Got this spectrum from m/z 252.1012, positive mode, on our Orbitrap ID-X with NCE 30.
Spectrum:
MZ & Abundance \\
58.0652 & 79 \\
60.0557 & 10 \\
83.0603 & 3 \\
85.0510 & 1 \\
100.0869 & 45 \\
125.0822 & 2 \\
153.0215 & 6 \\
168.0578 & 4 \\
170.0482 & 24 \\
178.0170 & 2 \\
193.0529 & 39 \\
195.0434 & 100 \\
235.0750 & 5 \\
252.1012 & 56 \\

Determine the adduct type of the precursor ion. [M+H]+. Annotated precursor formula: C11H15ClN5+. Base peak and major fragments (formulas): 235.0750 C11H12ClN4+; 195.0434 C8H8ClN4+; 193.0529 C10H10ClN2+; 170.0482 C7H9ClN3+; 168.0578 C9H11ClN+; 153.0215 C7H6ClN2+; 100.0869 C4H10N3+; 58.0652 C3H8N+. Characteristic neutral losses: H3N (ammonia) to 235.0750. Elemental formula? C11H14ClN5. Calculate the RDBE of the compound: 7. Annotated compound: Cycloguanil. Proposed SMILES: CC1(C)N=C(N)N=C(N)N1c1ccc(Cl)cc1.
